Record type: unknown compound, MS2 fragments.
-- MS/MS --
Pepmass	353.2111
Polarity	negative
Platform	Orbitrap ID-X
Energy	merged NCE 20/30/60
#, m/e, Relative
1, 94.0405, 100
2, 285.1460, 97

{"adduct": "[M+Cl]-", "formula": "C18H30N4O", "smiles": "CC1CC(C)CN(C(C)(C)CNC(=O)NCc2cccnc2)C1"}
